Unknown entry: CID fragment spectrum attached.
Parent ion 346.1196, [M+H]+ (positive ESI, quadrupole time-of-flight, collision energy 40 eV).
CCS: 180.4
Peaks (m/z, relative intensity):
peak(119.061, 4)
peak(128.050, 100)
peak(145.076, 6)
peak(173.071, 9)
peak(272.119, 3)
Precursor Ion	C20H16N3O3+
Formula	C20H15N3O3
Rdbe	15
Groups	ester, benzene ring, pyridine, pyrimidine
Smiles	Cc1ccc2nc(COC(=O)c3ccc4ccccc4n3)cc(=O)n2c1
